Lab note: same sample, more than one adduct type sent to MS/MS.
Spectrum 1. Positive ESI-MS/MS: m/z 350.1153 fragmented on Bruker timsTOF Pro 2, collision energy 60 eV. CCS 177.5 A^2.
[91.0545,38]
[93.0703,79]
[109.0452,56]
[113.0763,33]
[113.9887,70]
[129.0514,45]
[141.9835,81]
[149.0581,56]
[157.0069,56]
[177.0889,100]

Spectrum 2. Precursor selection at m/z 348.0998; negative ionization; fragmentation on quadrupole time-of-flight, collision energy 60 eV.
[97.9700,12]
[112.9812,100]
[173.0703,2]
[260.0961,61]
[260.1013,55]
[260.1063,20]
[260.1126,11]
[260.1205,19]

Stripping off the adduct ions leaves 349.1080 from 350.1153 as [M+H]+, 349.1071 from 348.0998 as [M-H]-.
1. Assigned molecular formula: C14H18F3N3O2S
2. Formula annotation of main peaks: from the [M+H]+ precursor, 177.0889 C9H12F3+; 149.0581 C7H8F3+; 141.9835 C4H2N2O2S+; 113.9887 C3H2N2OS+; 93.0703 C7H9+
3. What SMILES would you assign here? C12CCC(CC(CC(F)(F)F)C1)N2C(=O)Nc1ncc(OC)s1
